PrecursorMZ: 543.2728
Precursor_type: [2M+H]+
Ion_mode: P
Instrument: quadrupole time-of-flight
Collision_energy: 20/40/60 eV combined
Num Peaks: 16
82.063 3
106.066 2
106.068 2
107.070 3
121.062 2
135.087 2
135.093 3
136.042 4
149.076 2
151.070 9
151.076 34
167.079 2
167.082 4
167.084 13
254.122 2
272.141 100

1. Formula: C15H17N3O2
2. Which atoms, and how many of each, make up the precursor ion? C30H35N6O4+
3. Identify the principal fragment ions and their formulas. 272.141 C15H18N3O2+; 167.082 C8H11N2O2+
4. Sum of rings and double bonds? 9
5. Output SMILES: CC(c1cccnc1)N(C)C(=O)c1ccn(C)c(=O)c1
